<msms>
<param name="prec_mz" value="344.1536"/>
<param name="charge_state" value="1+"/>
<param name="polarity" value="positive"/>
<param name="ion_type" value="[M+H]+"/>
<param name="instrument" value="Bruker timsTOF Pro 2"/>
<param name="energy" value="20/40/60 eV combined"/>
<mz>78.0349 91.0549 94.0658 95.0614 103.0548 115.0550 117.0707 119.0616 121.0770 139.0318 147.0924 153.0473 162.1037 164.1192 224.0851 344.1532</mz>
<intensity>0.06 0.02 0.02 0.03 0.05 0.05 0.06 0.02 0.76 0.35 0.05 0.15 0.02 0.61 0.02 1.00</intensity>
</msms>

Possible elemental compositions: C19H22ClN3O (+3.4 ppm), C13H21N5O6 (-8.3 ppm), C12H27FN3O3PS (-9.2 ppm); 49 CHNOPSFCl formulas within 10 ppm. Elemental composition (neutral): C19H22ClN3O. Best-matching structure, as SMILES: n1ccccc1N1CCN(C(=O)CCc2ccc(C)c(Cl)c2)CC1.
